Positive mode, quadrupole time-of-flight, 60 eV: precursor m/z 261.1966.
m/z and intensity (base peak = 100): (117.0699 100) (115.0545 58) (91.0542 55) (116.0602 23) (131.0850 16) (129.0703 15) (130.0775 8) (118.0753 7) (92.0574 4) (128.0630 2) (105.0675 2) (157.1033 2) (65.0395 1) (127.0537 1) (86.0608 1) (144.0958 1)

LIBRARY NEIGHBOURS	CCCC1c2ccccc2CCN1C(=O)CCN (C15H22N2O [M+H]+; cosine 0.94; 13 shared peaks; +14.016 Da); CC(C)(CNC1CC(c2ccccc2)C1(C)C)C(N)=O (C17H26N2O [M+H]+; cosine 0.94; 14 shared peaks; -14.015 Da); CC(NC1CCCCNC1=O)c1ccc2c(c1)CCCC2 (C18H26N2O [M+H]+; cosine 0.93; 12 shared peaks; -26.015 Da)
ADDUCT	[M+H]+
CANDIDATE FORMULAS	C16H24N2O (+1.8 ppm), C13H25FN2O2 (-2.6 ppm), C14H29O2P (-4.6 ppm), C15H29ClO (-5.3 ppm), C9H21FN8 (+7.7 ppm)
FORMULA	C16H24N2O
FRAGMENTS	117.0699 C9H9+; 115.0545 C9H7+; 91.0542 C7H7+
SMILES	c12ccc(C(C)NC(=O)C(C)CN)cc1CCCC2
